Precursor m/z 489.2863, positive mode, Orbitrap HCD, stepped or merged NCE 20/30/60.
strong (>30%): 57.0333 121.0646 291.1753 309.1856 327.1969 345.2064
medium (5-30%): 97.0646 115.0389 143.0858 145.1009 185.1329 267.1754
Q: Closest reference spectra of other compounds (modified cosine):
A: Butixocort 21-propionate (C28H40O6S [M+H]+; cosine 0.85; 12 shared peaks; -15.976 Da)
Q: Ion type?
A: [M+H]+
Q: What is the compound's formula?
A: C28H40O7
Q: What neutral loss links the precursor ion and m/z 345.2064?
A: C7H12O3
